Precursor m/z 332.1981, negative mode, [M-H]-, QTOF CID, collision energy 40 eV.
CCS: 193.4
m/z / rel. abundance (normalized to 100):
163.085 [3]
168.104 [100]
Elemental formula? C18H27N3O3
Deduced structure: Cc1nn(C)c(C)c1CCC(=O)N1C(C(=O)O)CC2CCCCC21
